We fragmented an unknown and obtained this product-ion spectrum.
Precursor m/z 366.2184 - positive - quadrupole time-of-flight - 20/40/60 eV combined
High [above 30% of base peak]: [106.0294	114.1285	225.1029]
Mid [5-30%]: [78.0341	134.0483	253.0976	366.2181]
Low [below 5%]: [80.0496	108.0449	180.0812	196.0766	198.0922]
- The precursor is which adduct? [M+H]+
- Suggest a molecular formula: C22H27N3O2
- Top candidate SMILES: O=C(NC(Cc1ccccc1)C(=O)N1CCCCCCC1)c1cccnc1
